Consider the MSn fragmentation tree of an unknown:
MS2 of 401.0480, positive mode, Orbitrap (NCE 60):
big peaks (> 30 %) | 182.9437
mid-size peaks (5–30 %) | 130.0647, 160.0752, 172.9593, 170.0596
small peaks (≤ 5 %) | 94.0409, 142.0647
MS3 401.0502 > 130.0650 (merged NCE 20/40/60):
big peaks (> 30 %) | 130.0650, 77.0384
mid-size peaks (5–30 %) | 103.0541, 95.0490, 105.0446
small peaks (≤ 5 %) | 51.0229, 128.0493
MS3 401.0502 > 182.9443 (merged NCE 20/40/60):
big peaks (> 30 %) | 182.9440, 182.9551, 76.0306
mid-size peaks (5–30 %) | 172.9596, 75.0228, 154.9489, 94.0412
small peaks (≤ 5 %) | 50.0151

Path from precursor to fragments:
C19H18BrN2O3+ -(C10H10BrNO3)-> C9H8N+
C19H18BrN2O3+ -(C12H14N2O2)-> C7H4BrO+
1. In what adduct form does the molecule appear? [M+H]+
2. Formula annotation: C19H17BrN2O3
3. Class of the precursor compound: Benzene and substituted derivatives / Benzoic acids and derivatives
4. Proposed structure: COC(=O)C(Cc1c[nH]c2ccccc12)NC(=O)c1ccc(Br)cc1
